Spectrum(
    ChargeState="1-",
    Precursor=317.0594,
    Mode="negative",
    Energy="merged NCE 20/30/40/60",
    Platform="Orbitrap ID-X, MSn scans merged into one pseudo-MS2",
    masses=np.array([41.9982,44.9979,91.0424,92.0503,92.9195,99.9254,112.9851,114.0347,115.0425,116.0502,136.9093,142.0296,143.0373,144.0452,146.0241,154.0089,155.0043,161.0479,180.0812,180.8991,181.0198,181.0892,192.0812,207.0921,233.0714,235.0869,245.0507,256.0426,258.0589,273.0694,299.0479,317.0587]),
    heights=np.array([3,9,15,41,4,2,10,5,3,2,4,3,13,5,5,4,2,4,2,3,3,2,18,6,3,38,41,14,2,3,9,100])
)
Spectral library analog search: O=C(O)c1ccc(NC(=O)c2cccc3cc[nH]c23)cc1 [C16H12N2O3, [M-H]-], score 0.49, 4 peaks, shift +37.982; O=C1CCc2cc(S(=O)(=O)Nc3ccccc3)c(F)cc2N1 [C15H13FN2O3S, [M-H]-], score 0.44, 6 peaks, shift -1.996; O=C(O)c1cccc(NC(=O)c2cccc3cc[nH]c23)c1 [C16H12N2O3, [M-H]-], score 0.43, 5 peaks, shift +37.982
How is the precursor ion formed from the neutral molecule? [M-H]-
Assigned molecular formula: C15H14N2O4S
Fragment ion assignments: 256.0426 C14H10NO2S-, 92.0503 C6H6N-, 91.0424 C6H5N-
Molecule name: Belinostat
Propose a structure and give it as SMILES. O=C(C=Cc1cccc(S(=O)(=O)Nc2ccccc2)c1)NO
